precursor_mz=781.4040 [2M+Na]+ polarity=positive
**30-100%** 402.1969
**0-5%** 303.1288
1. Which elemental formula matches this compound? C20H27F2N3O2
2. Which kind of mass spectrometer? Bruker timsTOF Pro 2
3. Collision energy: 60 eV
4. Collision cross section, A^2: 266.5
